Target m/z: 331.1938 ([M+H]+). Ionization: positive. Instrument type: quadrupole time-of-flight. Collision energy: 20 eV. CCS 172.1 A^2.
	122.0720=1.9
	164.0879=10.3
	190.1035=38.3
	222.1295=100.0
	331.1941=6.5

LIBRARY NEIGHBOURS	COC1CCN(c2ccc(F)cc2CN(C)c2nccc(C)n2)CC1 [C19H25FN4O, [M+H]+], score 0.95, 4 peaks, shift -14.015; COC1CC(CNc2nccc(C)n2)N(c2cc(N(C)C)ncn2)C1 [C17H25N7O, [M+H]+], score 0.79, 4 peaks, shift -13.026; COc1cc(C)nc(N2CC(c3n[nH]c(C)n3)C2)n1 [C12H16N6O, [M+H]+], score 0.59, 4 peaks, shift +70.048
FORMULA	C18H23FN4O
FRAGMENTS	222.1295 C13H17FNO+; 190.1035 C12H13FN+; 164.0879 C10H11FN+
SMILES	COC1CCN(c2ccc(F)cc2CN(C)c2ncccn2)CC1
